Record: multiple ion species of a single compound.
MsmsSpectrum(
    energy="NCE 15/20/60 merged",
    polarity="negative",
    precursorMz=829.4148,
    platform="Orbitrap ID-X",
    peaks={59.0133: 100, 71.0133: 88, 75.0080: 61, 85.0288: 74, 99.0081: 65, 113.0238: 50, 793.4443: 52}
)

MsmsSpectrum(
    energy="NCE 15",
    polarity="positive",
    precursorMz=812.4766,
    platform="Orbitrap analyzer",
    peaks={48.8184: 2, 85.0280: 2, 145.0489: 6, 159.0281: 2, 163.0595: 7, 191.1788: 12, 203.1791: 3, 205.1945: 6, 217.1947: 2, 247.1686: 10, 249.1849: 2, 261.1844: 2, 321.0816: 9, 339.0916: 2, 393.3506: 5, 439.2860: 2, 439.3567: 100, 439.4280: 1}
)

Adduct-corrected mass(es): 794.4454 from 829.4148 as [M+Cl]-; 794.4428 from 812.4766 as [M+NH4]+.
- Candidate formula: C42H66O14
- Determine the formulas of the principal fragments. from the [M+Cl]- precursor, 113.0238 C5H5O3-; 99.0081 C4H3O3-; 71.0133 C3H3O2-; 59.0133 C2H3O2-
- Anyone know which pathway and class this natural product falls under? Terpenoids; Triterpenoids; Oleanane triterpenoids
- Connectivity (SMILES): CC1(C)CCC2(C(=O)O)CCC3(C)C(=CCC4C5(C)CCC(OC6OC(C(=O)O)C(O)C(O)C6OC6OC(CO)C(O)C(O)C6O)C(C)(C)C5CCC43C)C2C1
- Title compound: Zingibroside R1
- Has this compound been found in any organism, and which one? Hedera taurica, Panax japonicus
